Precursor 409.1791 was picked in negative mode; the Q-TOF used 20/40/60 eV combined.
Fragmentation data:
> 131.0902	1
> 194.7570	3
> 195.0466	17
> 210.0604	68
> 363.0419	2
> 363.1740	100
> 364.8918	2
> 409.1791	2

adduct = [M+HCOO]-
formula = C19H28N2O3S
groups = amide; sulfonamide; benzene ring; piperidine
smiles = CCCNC(=O)C1CCN(S(=O)(=O)c2ccc3c(c2)CCCC3)CC1
